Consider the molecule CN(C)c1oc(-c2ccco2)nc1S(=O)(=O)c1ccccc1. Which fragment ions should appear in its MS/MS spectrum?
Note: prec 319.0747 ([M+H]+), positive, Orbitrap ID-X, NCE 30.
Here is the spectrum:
abundant [> 30 %]: 178.0736. less abundant [5–30 %]: 72.0442 / 95.0126 / 109.0105 / 125.0054. low abundance [≤ 5 %]: 73.0520 / 108.0443 / 123.0677 / 134.0235 / 162.9735 / 180.9842 / 194.0685.
